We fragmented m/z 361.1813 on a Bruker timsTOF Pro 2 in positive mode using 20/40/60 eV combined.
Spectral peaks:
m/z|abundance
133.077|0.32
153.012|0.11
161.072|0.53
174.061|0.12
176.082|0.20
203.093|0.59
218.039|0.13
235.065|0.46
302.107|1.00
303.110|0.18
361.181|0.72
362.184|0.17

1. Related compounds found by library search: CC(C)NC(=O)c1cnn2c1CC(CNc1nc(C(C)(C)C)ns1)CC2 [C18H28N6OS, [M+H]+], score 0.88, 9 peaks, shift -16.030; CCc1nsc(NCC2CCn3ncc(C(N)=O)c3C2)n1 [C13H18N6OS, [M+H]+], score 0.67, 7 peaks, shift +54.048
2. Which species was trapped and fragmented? [M+H]+
3. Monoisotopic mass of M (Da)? 360.1732
4. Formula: C17H24N6OS
5. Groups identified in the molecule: amide, pyrazole
6. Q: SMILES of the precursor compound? CC(C)NC(=O)c1cnn2c1CC(CNc1nc(C3CC3)ns1)CC2
